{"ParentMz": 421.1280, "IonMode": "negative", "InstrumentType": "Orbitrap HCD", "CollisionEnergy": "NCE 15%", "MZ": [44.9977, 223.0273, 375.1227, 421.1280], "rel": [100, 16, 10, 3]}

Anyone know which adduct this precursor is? [M+HCOO]-. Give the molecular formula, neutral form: C18H21ClN4O3. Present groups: amide, urea, benzene ring, pyrrolidine, aryl chloride. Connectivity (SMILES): Cc1cc(C2CCCN2C(=O)CNC(=O)NCc2ccc(Cl)cc2)no1.
